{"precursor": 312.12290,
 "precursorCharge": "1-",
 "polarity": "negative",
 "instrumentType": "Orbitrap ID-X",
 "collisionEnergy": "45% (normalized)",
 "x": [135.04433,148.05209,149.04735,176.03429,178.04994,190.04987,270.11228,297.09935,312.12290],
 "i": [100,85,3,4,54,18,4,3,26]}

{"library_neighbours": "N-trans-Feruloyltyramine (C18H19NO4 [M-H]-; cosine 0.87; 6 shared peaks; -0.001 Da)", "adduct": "[M-H]-", "candidate_formulas": "C11H16FN7O3 (+1.0 ppm), C10H23N3O6S (-1.9 ppm), C12H24ClNO6 (+3.1 ppm), C18H19NO4 (-3.9 ppm), C14H15N7O2 (+4.6 ppm); 20 CHNOPSFCl formulas within 5 ppm", "formula": "C18H19NO4", "precursor_ion": "C18H18NO4-", "fragments": "190.04987 C10H8NO3-; 178.04994 C9H8NO3-; 176.03429 C9H6NO3-; 148.05209 C9H8O2-; 135.04433 C8H7O2-", "rdbe": "10", "class": "Benzenoids > Phenols", "smiles": "COc1ccc(CCNC(=O)C=Cc2ccc(O)c(O)c2)cc1", "name": "N-Caffeoyl O-methyltyramine"}
